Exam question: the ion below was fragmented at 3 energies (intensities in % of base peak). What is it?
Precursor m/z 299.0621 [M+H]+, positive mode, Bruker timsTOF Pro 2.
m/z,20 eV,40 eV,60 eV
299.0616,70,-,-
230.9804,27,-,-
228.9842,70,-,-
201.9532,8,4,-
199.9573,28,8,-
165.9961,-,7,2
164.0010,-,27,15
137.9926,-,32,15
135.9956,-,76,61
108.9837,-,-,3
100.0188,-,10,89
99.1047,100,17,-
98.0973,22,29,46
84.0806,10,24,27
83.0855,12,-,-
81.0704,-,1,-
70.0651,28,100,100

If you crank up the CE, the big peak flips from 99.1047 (C6H13N+) to 70.0651 (C4H8N+).
- For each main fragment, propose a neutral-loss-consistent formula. 228.9842 C8H6ClN2O2S+, 199.9573 C7H3ClNO2S+, 135.9956 C7H3ClN+, 100.0188 C7H2N+, 99.1047 C6H13N+, 98.0973 C6H12N+, 84.0806 C5H10N+, 83.0855 C6H11+
- Which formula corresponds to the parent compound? C13H15ClN2O2S
- SMILES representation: N#Cc1ccc(S(=O)(=O)N2CCCCCC2)cc1Cl
- What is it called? 4-(azepane-1-sulfonyl)-2-chlorobenzonitrile
